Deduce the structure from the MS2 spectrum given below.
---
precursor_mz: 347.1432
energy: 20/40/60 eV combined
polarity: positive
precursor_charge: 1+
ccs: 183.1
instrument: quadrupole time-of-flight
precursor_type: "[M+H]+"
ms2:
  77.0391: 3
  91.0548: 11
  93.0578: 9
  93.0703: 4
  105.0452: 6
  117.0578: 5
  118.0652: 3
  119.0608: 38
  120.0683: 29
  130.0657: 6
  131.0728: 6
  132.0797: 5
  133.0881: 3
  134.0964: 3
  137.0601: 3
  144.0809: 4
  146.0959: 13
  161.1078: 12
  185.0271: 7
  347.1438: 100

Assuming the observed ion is [M+H]+, M is 347.1432 - 1.0073 = 346.1359 Da.
Taking C18H22N2O3S from the 78 candidates at 10 ppm (+2.3 ppm error, RDBE 9).
Proposed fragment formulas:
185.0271 C8H9O3S+, loss of C10H14N2
161.1078 C10H13N2+, loss of C8H10O3S
146.0959 C10H12N+, loss of C8H11NO3S
120.0683 C7H8N2+, loss of C11H15O3S
119.0608 C7H7N2+, loss of C11H16O3S
93.0578 C6H7N+, loss of C12H16NO3S
91.0548 C7H7+, loss of C11H16N2O3S
ID: C1(c2cccnc2)CC(C)CN1S(=O)(=O)c1cc(C)ccc1OC  FORMULA: C18H22N2O3S
